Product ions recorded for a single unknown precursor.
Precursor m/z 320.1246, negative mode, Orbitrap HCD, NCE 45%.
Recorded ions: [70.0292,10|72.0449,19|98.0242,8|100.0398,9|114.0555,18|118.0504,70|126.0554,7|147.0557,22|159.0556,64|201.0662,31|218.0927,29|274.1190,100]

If [M-H]- is correct, the neutral compound is 320.1246 + 1.0073 = 321.1319 Da.
Got 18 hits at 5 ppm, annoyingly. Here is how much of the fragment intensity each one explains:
C10H20ClN7O3 +0.8 ppm, 52%
C13H21F2N3O2S -1.2 ppm, 50%
C9H20N7O4P +1.4 ppm, 58%
C15H19N3O5 -1.9 ppm, 100%
C10H22F3N3O3S -4.7 ppm, 58%
On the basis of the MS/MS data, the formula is C15H19N3O5 (-1.9 ppm; 8 rings and double bonds).
Interpretation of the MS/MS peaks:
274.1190 C14H16N3O3-, loss of formic acid (or H2O + CO) (CH2O2)
218.0927 C11H12N3O2-, loss of C4H6O3
201.0662 C11H9N2O2-, loss of C4H9NO3
159.0556 C9H7N2O-, loss of C6H11NO4
147.0557 C8H7N2O-, loss of C7H11NO4
118.0504 C4H8NO3-, loss of C11H10N2O2
114.0555 C5H8NO2-, loss of C10H10N2O3
72.0449 C3H6NO-, loss of C12H12N2O4
70.0292 C3H4NO-, loss of C12H14N2O4
Which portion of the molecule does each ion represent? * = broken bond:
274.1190 *C(C)(O)CNC(=O)CCCc1ccc2[nH]c(=O)[nH]c2c1
218.0927 *NC(=O)CCCc1ccc2[nH]c(=O)[nH]c2c1
201.0662 *C(=O)CCCc1ccc2[nH]c(=O)[nH]c2c1
159.0556 *CCc1ccc2[nH]c(=O)[nH]c2c1
Hence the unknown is OC(=O)C(C)(O)CNC(=O)CCCc1ccc2[nH]c(=O)[nH]c2c1, corresponding to C15H19N3O5.
